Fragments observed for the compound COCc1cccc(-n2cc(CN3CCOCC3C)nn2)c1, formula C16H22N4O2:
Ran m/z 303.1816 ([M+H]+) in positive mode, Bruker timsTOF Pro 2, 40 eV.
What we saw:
over 30%: 114.092; 115.055; 142.066; 144.081
5 to 30%: 89.039; 91.055; 102.092; 108.081; 128.051; 130.066; 136.076; 138.092; 157.085; 174.092; 186.116; 203.118
